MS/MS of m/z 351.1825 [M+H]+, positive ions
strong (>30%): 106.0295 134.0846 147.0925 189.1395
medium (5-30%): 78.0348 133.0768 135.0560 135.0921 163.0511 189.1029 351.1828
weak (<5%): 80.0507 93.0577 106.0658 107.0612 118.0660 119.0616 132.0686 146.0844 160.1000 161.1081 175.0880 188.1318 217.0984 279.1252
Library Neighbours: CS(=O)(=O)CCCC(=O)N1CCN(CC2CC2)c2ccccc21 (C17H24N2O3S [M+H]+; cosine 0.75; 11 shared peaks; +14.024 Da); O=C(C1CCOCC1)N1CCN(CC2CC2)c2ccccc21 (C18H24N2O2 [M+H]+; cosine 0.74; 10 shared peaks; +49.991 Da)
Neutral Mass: 350.1743
Candidate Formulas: C11H24FN8O2P (+2.4 ppm), C20H22N4O2 (+2.7 ppm), C17H26N4O2S (-6.9 ppm); 44 CHNOPSFCl formulas within 10 ppm
Formula: C20H22N4O2
Smiles: O=C(NCC(=O)N1CCN(CC2CC2)c2ccccc21)c1cccnc1
Name: N-{2-[4-(cyclopropylmethyl)-1,2,3,4-tetrahydroquinoxalin-1-yl]-2-oxoethyl}pyridine-3-carboxamide
Instrument: Bruker timsTOF Pro 2
Collision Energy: stepped 20/40/60 eV
Ccs: 181.5
